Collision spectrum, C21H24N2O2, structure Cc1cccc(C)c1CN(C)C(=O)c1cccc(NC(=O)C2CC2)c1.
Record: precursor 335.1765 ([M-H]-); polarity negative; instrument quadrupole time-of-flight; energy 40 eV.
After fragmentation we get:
m/z;I(rel)
90.034;6
92.050;6
119.087;3
149.072;18
159.070;5
160.076;100
217.098;71
218.152;3
CCS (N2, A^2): 210.3
